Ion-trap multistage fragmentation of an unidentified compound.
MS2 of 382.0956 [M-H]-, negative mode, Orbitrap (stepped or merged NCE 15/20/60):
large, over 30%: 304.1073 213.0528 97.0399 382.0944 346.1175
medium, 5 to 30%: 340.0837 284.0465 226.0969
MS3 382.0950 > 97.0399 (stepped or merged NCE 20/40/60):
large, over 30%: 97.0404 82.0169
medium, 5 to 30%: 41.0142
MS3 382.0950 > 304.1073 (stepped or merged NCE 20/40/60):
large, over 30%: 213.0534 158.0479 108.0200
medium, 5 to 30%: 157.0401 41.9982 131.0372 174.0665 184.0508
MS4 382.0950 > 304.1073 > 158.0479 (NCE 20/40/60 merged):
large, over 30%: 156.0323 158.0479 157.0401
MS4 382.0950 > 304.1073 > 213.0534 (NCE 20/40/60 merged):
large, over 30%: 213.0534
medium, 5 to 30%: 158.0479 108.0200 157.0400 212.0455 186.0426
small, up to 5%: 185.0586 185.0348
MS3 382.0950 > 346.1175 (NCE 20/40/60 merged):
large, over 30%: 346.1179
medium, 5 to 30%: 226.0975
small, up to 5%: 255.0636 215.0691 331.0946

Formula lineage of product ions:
C20H17ClN3O3- -(C16H12ClNO2)-> C4H5N2O-
C20H17ClN3O3- -(C2H3ClO)-> C18H14N3O2-
C20H17ClN3O3- -(ClH)-> C20H16N3O3-
What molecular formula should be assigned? C20H18ClN3O3. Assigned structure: c1(NC(=O)C(Cc2ccccc2)NC(=O)c2ccccc2Cl)cc(C)on1.
